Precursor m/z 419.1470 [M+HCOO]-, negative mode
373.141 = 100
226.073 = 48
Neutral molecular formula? C20H18N6O2. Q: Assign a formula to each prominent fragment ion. 373.141 C20H17N6O2-; 226.073 C11H8N5O-. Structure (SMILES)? c1(C(CC(N)=O)Nc2nc3c(cnn3-c3ccccc3)c(=O)[nH]2)ccccc1. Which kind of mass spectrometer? Orbitrap ID-X. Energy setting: NCE 15.
